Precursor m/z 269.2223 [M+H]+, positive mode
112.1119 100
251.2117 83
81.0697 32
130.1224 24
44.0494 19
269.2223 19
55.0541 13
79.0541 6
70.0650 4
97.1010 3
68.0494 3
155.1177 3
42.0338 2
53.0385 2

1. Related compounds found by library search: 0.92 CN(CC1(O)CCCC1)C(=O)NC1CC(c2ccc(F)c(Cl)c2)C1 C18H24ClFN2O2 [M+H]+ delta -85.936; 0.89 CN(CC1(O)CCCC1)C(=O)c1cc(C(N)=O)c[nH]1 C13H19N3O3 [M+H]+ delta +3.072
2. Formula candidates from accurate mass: C15H28N2O2 (-0.2 ppm)
3. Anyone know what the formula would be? C15H28N2O2
4. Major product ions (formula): 251.2117 C15H27N2O+, 130.1224 C7H16NO+, 112.1119 C7H14N+, 81.0697 C6H9+, 44.0494 C2H6N+
5. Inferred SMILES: CN(CC1(O)CCCC1)C(=O)NC1CCCCCC1
6. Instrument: Orbitrap ID-X, MSn scans merged into one pseudo-MS2
7. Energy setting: NCE 15/20/30/40/60 merged
